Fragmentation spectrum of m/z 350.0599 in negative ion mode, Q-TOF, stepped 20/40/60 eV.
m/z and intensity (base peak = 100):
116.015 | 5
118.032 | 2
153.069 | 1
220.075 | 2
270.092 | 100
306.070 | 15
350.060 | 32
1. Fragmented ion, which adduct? [M-H]-
2. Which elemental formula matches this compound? C20H14ClNO3
3. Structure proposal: O=C(O)c1cc(NC(=O)c2ccccc2-c2ccccc2)ccc1Cl
